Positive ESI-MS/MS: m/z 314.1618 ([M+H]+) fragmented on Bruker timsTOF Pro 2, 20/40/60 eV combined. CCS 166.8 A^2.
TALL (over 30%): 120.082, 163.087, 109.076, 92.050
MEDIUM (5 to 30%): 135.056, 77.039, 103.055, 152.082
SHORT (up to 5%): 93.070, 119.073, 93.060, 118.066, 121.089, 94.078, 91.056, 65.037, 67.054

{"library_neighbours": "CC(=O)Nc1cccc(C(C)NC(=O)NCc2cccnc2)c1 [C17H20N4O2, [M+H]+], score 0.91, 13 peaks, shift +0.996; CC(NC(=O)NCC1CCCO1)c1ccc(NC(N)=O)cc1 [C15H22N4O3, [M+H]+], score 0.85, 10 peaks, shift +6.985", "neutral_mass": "313.1539", "formula": "C16H19N5O2", "fragments": "163.087 C9H11N2O+; 152.082 C7H10N3O+; 135.056 C7H7N2O+; 120.082 C8H10N+; 109.076 C6H9N2+; 103.055 C8H7+; 92.050 C6H6N+; 77.039 C6H5+", "diagnostic_ions": "77.039 = phenyl", "smiles": "CC(NC(=O)NCc1ccccn1)c1ccc(NC(N)=O)cc1"}
